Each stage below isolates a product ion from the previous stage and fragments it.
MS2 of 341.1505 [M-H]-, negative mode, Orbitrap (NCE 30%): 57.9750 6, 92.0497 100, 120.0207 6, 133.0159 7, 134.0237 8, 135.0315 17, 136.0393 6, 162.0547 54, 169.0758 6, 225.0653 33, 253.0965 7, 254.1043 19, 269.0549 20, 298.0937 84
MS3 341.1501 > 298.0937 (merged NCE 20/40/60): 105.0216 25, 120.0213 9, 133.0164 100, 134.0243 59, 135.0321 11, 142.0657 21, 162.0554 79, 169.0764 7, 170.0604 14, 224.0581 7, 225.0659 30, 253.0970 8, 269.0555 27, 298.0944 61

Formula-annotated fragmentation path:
C19H21N2O4- -(C3H7)-> C16H14N2O4-
{"formula": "C19H22N2O4", "smiles": "CCOc1cc(C=NNc2ccccc2C(=O)O)ccc1OC(C)C", "name": "2-((2E)-2-((3-ethoxy-4-propan-2-yloxyphenyl)methylidene)hydrazinyl)benzoic acid"}
